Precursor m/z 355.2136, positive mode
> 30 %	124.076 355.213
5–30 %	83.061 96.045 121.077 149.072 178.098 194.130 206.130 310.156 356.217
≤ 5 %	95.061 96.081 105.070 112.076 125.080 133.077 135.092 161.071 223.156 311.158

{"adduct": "[M+H]+", "formula": "C20H26N4O2", "precursor_ion": "C20H27N4O2+", "smiles": "c1cc(CC(=O)NCC2CC(=O)N(CC)C2c2nccn2C)ccc1C", "instrument": "Bruker timsTOF Pro 2", "collision_energy": "stepped 20/40/60 eV", "ccs": "185.6"}
